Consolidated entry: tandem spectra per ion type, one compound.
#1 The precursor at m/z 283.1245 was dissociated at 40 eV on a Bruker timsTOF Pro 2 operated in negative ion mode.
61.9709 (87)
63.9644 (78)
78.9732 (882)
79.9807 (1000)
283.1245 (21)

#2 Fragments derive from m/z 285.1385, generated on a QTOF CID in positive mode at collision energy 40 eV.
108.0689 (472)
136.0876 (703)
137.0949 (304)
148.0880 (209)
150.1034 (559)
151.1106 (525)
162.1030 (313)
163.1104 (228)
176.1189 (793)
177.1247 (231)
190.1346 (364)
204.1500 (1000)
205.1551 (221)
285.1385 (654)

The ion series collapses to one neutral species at 284.1318 from 283.1245 as [M-H]-, 284.1312 from 285.1385 as [M+H]+.
{"formula": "C12H20N4O2S", "fragments": "from the [M-H]- precursor, 79.9807 H2NO2S-, 78.9732 HNO2S-, 63.9644 O2S-, 61.9709 NOS-", "smiles": "C(C1CCN(c2cc(C)nc(C)n2)CC1)S(N)(=O)=O"}
